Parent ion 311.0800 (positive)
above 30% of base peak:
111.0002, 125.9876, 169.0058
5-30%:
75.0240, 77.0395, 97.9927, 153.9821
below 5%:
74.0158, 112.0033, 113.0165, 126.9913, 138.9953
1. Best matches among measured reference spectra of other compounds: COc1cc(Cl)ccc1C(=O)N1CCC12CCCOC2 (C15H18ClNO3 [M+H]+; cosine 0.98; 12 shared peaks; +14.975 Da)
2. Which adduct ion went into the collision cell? [M+H]+
3. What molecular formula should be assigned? C14H15ClN2O4
4. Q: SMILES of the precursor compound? COc1cc(Cl)ccc1C(=O)N1CC2(CN(C)C(=O)O2)C1
5. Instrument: Bruker timsTOF Pro 2
6. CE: 60 eV
7. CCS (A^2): 173.3
